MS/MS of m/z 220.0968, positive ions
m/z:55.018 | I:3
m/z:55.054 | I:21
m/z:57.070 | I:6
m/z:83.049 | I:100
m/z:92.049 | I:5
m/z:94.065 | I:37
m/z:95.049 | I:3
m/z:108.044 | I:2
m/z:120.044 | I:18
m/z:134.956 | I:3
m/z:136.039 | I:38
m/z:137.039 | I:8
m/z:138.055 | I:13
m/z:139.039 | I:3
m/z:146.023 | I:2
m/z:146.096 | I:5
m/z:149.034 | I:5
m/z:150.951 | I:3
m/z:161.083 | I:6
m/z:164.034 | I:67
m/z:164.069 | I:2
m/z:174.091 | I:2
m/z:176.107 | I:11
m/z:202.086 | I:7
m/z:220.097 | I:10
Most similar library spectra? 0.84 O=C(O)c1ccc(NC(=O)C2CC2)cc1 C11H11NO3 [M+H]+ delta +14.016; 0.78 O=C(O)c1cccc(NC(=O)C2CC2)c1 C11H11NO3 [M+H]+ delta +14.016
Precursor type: [M+H]+
MolecularFormula: C12H13NO3
Fragment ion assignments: 164.034 C8H6NO3+; 136.039 C7H6NO2+; 94.065 C6H8N+; 83.049 C5H7O+; 55.054 C4H7+
How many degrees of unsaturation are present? 7
Key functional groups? carboxylic acid, amide, benzene ring
Translate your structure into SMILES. CC1CC1C(=O)Nc1ccc(C(=O)O)cc1
Instrument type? Orbitrap ID-X
Energy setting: 30% (normalized)
